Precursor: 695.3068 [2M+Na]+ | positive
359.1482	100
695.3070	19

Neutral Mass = 336.1586
Formula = C19H20N4O2
Fragments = 359.1482 C19H20N4NaO2+
Instrument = Bruker timsTOF Pro 2
Collision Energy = 20 eV
Ccs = 264.0
